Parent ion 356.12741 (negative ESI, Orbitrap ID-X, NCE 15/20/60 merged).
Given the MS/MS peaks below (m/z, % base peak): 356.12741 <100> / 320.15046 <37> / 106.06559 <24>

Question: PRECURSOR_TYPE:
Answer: [M+Cl]-
Question: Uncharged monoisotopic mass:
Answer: 321.1590
Question: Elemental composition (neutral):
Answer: C18H19N5O
Question: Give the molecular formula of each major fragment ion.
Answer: 320.15046 C18H18N5O-; 106.06559 C7H8N-
Question: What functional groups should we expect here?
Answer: urea, benzene ring, pyridine, pyrazole
Question: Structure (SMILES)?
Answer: Cc1ccccc1NC(=O)NCc1cc(-c2ccncc2)nn1C
